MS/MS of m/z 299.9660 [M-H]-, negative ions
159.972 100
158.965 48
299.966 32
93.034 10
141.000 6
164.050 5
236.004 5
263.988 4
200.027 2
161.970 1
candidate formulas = C12H9Cl2NO2S (+0.6 ppm), C15H2ClF2NO2 (-3.1 ppm), C6H3F4N5OS2 (+5.9 ppm), C7H3ClF3N3O5 (+6.5 ppm), C10H8Cl2F3NS (+8.7 ppm); 47 CHNOPSFCl formulas within 10 ppm
formula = C12H9Cl2NO2S
precursor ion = C12H8Cl2NO2S-
name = N-(2,3-dichlorophenyl)benzenesulfonamide
smiles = S(=O)(=O)(Nc1cccc(Cl)c1Cl)c1ccccc1
instrument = Bruker timsTOF Pro 2
collision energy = 40 eV
ccs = 169.9
